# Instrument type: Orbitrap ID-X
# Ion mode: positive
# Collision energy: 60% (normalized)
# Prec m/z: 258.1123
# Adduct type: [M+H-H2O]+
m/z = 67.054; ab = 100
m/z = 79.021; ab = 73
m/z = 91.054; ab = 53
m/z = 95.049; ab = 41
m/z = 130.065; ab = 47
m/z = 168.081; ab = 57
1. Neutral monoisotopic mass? 275.1158
2. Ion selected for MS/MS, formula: C15H16NO3+
3. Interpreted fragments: 168.081 C12H10N+, 130.065 C9H8N+, 95.049 C6H7O+, 91.054 C7H7+, 67.054 C5H7+
4. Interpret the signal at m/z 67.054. C5H7+
5. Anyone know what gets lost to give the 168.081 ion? C3H6O3
6. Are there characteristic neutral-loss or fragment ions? 91.054 = benzyl/tropylium
7. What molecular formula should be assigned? C15H17NO4
8. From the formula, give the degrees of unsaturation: 8
9. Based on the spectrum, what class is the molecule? Carboxylic acids and derivatives / Amino acids, peptides, and analogues
10. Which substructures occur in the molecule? carboxylic acid, aldehyde, alcohol, aniline nitrogen, benzene ring
11. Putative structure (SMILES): O=Cc1ccc(NC(C=CC=CCO)CC(=O)O)cc1
